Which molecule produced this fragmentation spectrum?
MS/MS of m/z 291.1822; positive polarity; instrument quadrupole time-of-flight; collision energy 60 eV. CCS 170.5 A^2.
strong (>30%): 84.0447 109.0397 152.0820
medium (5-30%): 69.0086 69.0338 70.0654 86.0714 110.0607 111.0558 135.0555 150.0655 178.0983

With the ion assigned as [M+H]+, the free molecule has mass 291.1822 - 1.0073 = 290.1749.
Only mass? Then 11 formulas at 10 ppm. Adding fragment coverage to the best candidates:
C8H22N10S -0.1 ppm, 64%
C15H22N4O2 +2.2 ppm, 100%
C13H27N2O3P -3.5 ppm, 82%
C10H23ClN8 +5.2 ppm, 66%
C8H19FN10O +7.5 ppm, 97%
C15H22N4O2 accounts for the largest share of fragment intensity and is selected (+2.2 ppm, RDBE 7).
Explained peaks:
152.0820 C7H10N3O+, loss of C8H13NO
110.0607 C6H8NO+, loss of C9H15N3O
109.0397 C5H5N2O+, loss of C10H18N2O
84.0447 C4H6NO+, loss of C11H17N3O
69.0338 C4H5O+, loss of C11H18N4O
Pieces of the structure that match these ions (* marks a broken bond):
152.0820 *N(*)c1nc(C)cc(OCC)n1
109.0397 *Oc1cc(C)nc(*)n1
84.0447 *N(*)C(=O)C1CC1
69.0338 *C(=O)C1CC1
Verdict: CCOc1cc(C)nc(N2CCN(C(=O)C3CC3)CC2)n1 (formula C15H22N4O2).
